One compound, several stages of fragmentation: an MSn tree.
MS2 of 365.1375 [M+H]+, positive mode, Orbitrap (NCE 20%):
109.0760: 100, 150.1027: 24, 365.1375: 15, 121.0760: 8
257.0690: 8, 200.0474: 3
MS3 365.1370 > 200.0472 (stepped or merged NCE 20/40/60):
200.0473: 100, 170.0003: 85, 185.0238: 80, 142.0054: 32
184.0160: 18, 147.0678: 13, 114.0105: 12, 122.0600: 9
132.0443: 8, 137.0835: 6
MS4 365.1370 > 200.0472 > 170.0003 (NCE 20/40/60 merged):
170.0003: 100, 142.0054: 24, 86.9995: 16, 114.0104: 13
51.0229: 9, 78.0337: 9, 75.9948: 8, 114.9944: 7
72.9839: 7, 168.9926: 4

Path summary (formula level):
C17H22ClN4O3+ -(C8H11N3O)-> C9H11ClNO2+ -(C2H6)-> C7H5ClNO2+
1. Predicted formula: C17H21ClN4O3
2. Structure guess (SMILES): COc1cc(OC)c(NC(=O)CN2CCc3c(ncn3C)C2)cc1Cl
